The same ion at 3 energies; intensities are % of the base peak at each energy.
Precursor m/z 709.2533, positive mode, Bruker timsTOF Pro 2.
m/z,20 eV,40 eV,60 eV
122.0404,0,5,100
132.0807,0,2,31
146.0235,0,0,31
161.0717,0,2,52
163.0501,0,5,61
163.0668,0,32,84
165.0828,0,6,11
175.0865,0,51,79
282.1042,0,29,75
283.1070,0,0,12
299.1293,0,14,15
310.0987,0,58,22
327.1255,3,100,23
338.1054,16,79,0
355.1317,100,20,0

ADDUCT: [2M+H]+
FRAGMENTS: 355.1317 C17H16FN6O2+, 175.0865 C10H11N2O+, 163.0501 C8H7N2O2+, 146.0235 C8H4NO2+, 132.0807 C9H10N+
FORMULA: C17H15FN6O2
SMILES: CC(C(=O)Nc1ccc(C(N)=O)cc1)n1nnc(-c2ccc(F)cc2)n1
